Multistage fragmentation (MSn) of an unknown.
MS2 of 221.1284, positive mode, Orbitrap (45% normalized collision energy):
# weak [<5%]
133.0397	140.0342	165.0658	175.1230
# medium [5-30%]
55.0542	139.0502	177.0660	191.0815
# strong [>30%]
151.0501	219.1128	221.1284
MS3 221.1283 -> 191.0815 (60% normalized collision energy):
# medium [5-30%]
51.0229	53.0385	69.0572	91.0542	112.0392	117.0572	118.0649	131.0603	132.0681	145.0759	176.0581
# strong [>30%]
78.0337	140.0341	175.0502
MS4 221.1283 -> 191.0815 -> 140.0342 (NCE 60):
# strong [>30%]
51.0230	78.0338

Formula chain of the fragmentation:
C12H17N2O2+ -(C2H6)-> C10H11N2O2+
Question: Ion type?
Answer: [M+H]+
Question: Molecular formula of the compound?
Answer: C12H16N2O2
Question: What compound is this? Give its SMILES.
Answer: c1nc(N2CCC(C)CC2)ccc1C(=O)O
